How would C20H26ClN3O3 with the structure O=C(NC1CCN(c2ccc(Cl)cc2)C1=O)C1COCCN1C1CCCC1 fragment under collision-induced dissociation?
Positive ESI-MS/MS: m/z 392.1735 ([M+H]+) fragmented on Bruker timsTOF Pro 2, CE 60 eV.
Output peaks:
86.0603 100
154.1234 44
140.0269 13
Ion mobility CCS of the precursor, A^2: 199.2
